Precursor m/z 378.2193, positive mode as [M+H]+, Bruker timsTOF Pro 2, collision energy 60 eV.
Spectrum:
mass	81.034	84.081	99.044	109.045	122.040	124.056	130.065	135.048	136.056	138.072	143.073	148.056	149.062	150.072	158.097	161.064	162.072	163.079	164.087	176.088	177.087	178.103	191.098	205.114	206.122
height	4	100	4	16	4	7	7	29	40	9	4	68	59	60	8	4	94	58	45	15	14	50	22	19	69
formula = C20H28FN3O3
groups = carboxylic acid, amide, tertiary amine, aniline nitrogen, benzene ring, piperazine, aryl fluoride
smiles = CCN1CCN(c2ccc(F)cc2C(C)NC(=O)C2(C(=O)O)CCC2)CC1
